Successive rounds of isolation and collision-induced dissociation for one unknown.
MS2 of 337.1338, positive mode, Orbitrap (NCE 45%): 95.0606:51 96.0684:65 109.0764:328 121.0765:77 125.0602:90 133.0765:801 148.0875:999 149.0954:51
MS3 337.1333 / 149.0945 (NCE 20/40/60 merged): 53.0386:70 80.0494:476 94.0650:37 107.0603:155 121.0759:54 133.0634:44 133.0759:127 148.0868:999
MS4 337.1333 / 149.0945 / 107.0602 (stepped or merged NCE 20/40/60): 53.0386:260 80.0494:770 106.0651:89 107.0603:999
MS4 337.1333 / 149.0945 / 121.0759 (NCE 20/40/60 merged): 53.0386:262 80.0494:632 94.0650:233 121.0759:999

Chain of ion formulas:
C15H21N4O3S+, minus C7H10NO3S gives C8H11N3+, minus C2H4N gives C6H7N2+
C15H21N4O3S+, minus C7H10NO3S gives C8H11N3+, minus CH2N gives C7H9N2+
{"adduct": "[M+H]+", "formula": "C15H20N4O3S", "smiles": "COc1cccc(S(=O)(=O)N2CC(N)C(c3cn(C)cn3)C2)c1"}
